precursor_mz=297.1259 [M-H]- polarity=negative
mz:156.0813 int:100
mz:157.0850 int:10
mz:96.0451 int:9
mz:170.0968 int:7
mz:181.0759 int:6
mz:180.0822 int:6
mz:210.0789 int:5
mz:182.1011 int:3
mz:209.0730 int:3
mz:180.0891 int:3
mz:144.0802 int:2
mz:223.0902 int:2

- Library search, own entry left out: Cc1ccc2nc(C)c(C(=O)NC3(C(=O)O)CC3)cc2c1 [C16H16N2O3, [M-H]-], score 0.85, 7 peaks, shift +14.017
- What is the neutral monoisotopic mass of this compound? 298.1317
- Which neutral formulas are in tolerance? C10H24ClN4O2P (+2.1 ppm), C17H18F4 (-4.3 ppm), C17H18N2O3 (+4.8 ppm), C12H24F2N2S2 (-5.8 ppm), C12H27ClN2S2 (+9.3 ppm); 33 CHNOPSFCl formulas within 10 ppm
- Suggest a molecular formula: C17H18N2O3
- Peak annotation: 210.0789 C13H10N2O-; 156.0813 C11H10N-; 96.0451 C5H6NO-
- Groups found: carboxylic acid; amide; benzene ring; pyridine
- Structure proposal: Cc1ccc2nc(C)c(C(=O)NC3(C(=O)O)CCC3)cc2c1
- Instrument: Bruker timsTOF Pro 2
- CE: 60 eV
- CCS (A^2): 180.6
